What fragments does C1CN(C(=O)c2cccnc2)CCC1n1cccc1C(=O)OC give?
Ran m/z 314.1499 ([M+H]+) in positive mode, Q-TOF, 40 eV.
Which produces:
282.1242 0.033
189.1028 0.145
135.0560 0.042
108.0449 0.083
106.0292 1.000
94.0296 0.037
80.0503 0.025
78.0343 0.303
Ion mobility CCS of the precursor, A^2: 177.1
